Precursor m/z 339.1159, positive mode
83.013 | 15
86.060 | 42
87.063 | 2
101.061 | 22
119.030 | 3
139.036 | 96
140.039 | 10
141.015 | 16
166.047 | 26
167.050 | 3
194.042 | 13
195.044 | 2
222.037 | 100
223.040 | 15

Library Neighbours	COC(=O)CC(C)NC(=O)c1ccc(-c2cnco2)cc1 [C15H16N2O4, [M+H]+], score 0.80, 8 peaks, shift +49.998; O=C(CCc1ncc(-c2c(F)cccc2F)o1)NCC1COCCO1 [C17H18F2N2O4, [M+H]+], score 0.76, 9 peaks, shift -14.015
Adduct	[M+H]+
Formula	C16H16F2N2O4
Rdbe	9
Smiles	COC(=O)CCCNC(=O)Cc1coc(-c2ccc(F)c(F)c2)n1
Name	methyl 4-{2-[2-(3,4-difluorophenyl)-1,3-oxazol-4-yl]acetamido}butanoate
Instrument	Bruker timsTOF Pro 2
Collision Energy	40 eV
Ccs	178.5
